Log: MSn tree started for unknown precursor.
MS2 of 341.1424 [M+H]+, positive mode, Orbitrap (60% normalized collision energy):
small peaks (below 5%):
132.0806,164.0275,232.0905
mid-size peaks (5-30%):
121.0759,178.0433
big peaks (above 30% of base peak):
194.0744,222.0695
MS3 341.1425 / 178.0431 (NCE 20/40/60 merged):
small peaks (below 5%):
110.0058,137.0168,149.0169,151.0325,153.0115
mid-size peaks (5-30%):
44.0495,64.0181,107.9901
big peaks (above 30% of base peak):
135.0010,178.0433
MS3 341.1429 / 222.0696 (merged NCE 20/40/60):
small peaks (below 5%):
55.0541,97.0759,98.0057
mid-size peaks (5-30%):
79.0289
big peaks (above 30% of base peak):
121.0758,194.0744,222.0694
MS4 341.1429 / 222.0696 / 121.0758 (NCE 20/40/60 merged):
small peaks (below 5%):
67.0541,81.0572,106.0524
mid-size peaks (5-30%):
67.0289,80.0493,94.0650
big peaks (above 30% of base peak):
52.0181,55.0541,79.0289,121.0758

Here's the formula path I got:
C18H21N4OS+, minus C10H13NO gives C8H8N3S+
C18H21N4OS+, minus C8H9N gives C10H12N3OS+
- Formula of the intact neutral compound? C18H20N4OS
- Structure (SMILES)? O=C(CSc1cc(N2CCCC2)ncn1)N1CCc2ccccc21
